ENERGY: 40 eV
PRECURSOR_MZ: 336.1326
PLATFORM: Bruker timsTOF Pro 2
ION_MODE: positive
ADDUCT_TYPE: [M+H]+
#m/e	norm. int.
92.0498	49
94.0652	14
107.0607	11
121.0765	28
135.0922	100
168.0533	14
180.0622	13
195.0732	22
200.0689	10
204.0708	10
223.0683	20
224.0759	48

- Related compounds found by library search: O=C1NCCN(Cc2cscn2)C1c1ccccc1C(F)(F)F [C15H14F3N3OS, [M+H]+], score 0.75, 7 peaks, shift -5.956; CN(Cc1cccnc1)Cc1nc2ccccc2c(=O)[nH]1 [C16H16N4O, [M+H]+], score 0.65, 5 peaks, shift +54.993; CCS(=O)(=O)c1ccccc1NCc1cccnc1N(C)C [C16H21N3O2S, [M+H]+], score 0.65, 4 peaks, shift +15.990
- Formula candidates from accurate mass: C14H17F4N3O2 (-1.1 ppm), C9H18ClF4N7 (+1.5 ppm), C17H16F3N3O (+2.3 ppm), C13H25Cl2F2NO2 (+6.8 ppm), C14H17N5O5 (+7.0 ppm); 57 CHNOPSFCl formulas within 10 ppm
- Top-ranked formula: C17H16F3N3O
- Which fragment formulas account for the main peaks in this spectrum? 224.0759 C11H10F2N2O+, 195.0732 C10H9F2N2+, 135.0922 C8H11N2+, 121.0765 C7H9N2+, 92.0498 C6H6N+
- What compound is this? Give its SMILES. c1ccc(CN2CCNC(=O)C2c2ccccc2C(F)(F)F)nc1
